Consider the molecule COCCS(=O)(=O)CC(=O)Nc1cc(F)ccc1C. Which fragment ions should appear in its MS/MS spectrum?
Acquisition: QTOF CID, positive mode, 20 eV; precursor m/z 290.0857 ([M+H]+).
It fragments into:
{290.0852, 11} C12H17FNO4S+
{258.0594, 86} C11H13FNO3S+
{166.0675, 9}
{166.0620, 3}
{165.0229, 18} C5H9O4S+
{138.0723, 4} C8H9FN+
{126.0723, 100} C7H9FN+
{123.0116, 59} C3H7O3S+
Collision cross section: 161.9
